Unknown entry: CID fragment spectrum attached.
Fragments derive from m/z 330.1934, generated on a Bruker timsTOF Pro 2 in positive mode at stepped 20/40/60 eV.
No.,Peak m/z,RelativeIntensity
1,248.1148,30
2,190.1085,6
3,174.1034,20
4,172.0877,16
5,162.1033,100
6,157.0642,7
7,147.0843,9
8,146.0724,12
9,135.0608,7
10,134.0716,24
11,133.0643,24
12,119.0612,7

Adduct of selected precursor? [M+H]+. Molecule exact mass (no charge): 329.1852. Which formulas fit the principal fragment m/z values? 248.1148 C11H14N5O2+, 190.1085 C9H12N5+. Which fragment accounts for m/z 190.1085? C9H12N5+. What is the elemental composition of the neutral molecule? C17H23N5O2. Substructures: amide; benzene ring. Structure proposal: O(CC(=O)Nc1ccccc1-n1nnnc1CC)C1CCCCC1.
